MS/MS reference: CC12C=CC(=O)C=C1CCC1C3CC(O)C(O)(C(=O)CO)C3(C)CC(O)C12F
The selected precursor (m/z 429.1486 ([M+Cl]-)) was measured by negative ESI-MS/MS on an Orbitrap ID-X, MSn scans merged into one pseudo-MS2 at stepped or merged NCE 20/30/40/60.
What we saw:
BIG PEAKS (30-100%): 325.143 [C20H21O4-] 345.149 363.160 [C20H24FO5-] | MID-SIZE PEAKS (5-30%): 310.120 [C19H18O4-] 393.170 [C21H26FO6-] 429.147
